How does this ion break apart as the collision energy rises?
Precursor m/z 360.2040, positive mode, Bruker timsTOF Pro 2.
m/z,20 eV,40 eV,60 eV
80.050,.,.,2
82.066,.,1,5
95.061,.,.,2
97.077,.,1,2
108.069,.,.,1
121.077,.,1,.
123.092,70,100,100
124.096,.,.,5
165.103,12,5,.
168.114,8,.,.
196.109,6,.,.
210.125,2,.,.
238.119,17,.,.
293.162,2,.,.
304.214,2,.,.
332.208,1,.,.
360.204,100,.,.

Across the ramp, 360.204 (C18H26N5O3+) is the base peak at the low end and 123.092 (C7H11N2+) at the high end.
{"adduct": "[M+H]+", "fragments": "238.119 C11H16N3O3+; 165.103 C9H13N2O+; 123.092 C7H11N2+", "formula": "C18H25N5O3", "name": "1-{3-[(3-cyclopropyl-1,2,4-oxadiazol-5-yl)methoxy]azetidin-1-yl}-3-(3,5-dimethyl-1H-pyrazol-4-yl)butan-1-one", "smiles": "Cc1n[nH]c(C)c1C(C)CC(=O)N1CC(OCc2nc(C3CC3)no2)C1"}
